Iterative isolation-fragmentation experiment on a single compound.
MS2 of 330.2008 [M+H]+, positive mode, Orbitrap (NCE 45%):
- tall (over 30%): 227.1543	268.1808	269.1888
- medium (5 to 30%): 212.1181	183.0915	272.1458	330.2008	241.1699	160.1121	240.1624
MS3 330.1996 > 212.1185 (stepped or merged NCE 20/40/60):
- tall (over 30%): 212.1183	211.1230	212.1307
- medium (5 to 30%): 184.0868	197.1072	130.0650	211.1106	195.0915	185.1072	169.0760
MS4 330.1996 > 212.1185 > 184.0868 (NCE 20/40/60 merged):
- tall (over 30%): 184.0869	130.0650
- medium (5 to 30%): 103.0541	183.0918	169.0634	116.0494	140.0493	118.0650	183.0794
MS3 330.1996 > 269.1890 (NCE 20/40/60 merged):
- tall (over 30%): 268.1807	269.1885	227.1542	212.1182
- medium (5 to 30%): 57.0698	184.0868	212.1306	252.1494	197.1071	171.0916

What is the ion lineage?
C19H28N3S+ -(C6H14S)-> C13H14N3+ -(C2H4)-> C11H10N3+
C19H28N3S+ -(C2H5S)-> C17H23N3+
Question: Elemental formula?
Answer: C19H27N3S
Question: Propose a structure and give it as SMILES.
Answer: CCSC1=NC2(CCNCC2)N=C1c1ccc(C(C)(C)C)cc1
